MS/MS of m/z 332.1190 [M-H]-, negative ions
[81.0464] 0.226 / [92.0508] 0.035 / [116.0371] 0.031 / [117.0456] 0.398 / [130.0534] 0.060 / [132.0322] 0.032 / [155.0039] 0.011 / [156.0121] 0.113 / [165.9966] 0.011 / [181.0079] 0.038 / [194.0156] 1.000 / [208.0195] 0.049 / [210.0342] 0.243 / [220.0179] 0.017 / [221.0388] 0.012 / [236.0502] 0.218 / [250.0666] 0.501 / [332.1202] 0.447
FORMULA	C15H19N5O2S
FRAGMENTS	250.0666 C11H12N3O2S-; 236.0502 C10H10N3O2S-; 210.0342 C8H8N3O2S-; 208.0195 C8H6N3O2S-; 156.0121 C6H6NO2S-; 130.0534 C8H6N2-; 117.0456 C7H5N2-; 81.0464 C4H5N2-
SMILES	Cc1cnn(CC(C)NCC2=Nc3ccccc3S(=O)(=O)N2)c1
INSTRUMENT	Bruker timsTOF Pro 2
COLLISION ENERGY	40 eV
CCS	176.0
